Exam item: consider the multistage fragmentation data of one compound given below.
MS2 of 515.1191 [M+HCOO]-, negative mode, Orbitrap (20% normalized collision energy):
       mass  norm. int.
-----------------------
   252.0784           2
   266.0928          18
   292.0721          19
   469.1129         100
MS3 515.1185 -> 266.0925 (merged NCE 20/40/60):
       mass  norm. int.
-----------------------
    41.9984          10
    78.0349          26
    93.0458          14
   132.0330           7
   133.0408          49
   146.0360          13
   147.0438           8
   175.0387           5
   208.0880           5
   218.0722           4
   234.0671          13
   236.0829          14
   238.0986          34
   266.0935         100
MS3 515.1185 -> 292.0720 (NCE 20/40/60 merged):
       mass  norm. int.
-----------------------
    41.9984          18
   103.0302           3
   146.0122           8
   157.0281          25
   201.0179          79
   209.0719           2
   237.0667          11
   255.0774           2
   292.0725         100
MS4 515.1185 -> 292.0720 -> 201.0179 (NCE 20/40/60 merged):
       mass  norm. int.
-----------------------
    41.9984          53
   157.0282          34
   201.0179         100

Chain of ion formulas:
C24H18F3N4O6- -(C9H6F3NO4)-> C15H12N3O2-
C24H18F3N4O6- -(C8H8F3NO3)-> C16H10N3O3- -(C7H7)-> C9H3N3O3-
{"formula": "C23H17F3N4O4", "name": "2-{3-benzyl-2,4-dioxo-1H,2H,3H,4H-pyrido[3,2-d]pyrimidin-1-yl}-N-[4-(trifluoromethoxy)phenyl]acetamide", "smiles": "O=C(Cn1c(=O)n(Cc2ccccc2)c(=O)c2ncccc21)Nc1ccc(OC(F)(F)F)cc1"}
